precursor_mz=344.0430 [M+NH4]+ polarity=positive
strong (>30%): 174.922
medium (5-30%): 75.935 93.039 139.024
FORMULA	C13H15BrN2OS
SMILES	CN(C(=O)Cc1cscc1Br)C1CCCC1C#N
INSTRUMENT	Bruker timsTOF Pro 2
COLLISION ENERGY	stepped 20/40/60 eV
CCS	236.4
